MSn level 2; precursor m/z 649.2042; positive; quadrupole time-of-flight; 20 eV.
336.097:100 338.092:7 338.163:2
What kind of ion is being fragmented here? [2M+Na]+
What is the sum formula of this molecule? C11H18F3N3O2S
